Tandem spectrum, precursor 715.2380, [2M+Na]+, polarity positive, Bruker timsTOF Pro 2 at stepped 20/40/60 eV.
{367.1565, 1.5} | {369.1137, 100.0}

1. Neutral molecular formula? C17H16F2N4O2
2. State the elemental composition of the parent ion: C34H32F4N8NaO4+
